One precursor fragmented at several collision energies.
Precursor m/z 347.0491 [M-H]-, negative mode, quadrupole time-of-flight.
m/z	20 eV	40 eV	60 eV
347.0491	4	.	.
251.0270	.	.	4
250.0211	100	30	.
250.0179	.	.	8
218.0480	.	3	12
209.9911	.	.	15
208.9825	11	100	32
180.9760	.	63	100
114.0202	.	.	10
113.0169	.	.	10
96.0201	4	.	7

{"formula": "C14H13ClN6OS", "smiles": "C=CCn1c(SCc2nc(=O)[nH][nH]2)nnc1-c1cccc(Cl)c1"}
